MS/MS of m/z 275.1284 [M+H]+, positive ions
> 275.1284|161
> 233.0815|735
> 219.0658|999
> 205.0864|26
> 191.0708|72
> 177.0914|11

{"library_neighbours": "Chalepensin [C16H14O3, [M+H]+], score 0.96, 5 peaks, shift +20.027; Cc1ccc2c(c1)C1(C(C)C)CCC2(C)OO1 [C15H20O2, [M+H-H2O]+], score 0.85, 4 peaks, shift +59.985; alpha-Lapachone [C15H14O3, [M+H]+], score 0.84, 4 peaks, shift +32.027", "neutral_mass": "274.1205", "formula": "C16H18O4", "fragments": "233.0815 C13H13O4+", "rdbe": "8", "np_class": "Shikimates and Phenylpropanoids / Coumarins / Simple coumarins", "groups": "methoxy; benzene ring", "smiles": "C=CC(C)(C)c1cc2cc(OC)c(OC)cc2oc1=O", "name": "Rutacultin", "main_family": "Rutaceae", "instrument": "Orbitrap ID-X", "collision_energy": "NCE 30"}
